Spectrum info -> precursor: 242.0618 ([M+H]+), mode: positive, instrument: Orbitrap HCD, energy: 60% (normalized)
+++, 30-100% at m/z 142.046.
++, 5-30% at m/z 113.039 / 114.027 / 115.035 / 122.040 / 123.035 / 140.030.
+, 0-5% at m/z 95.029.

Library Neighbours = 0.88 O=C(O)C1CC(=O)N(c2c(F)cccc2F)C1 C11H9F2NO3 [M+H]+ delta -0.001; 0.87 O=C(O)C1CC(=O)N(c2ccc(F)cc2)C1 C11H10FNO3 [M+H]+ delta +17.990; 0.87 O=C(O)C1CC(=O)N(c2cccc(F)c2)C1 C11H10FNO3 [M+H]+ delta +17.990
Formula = C11H9F2NO3
Smiles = O=C(O)C1CC(=O)N(c2ccc(F)cc2F)C1
